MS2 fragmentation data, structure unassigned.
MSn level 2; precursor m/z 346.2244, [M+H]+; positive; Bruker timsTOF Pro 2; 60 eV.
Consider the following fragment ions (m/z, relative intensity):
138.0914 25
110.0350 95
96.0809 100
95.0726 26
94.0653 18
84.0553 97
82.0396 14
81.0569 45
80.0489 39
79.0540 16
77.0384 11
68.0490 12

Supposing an [M+H]+ ion, M works out to 346.2244 - 1.0073 = 345.2171 Da.
Taking C18H27N5O2 from the 19 candidates at 10 ppm (+1.9 ppm error, RDBE 8).
Key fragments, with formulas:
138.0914 C8H12NO+, loss of C10H16N4O
110.0350 C4H4N3O+, loss of C14H24N2O
96.0809 C6H10N+, loss of C12H18N4O2
95.0726 C6H9N+, loss of C12H19N4O2
84.0553 C3H6N3+, loss of C15H22N2O2
81.0569 C5H7N+, loss of C13H21N4O2
80.0489 C5H6N+, loss of C13H22N4O2
For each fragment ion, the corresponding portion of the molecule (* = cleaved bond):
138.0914 *C(C)Cc1c(C)noc1C
110.0350 *C(=O)Nc1ccnn1*
84.0553 *Nc1ccnn1*
Pretty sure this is Cc1noc(C)c1CC(C)NC(=O)Nc1ccnn1C1CCCCC1 - formula checks out as C18H27N5O2.
